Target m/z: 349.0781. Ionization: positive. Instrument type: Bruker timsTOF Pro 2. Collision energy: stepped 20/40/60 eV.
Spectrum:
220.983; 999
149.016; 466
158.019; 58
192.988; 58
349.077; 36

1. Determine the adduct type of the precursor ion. [M+H]+
2. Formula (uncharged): C17H17ClN2O2S
3. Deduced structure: CCN(C(=O)c1csc(-c2ccc(Cl)cc2)c1)C1CCNC1=O
4. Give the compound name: 5-(4-chlorophenyl)-N-ethyl-N-(2-oxopyrrolidin-3-yl)thiophene-3-carboxamide
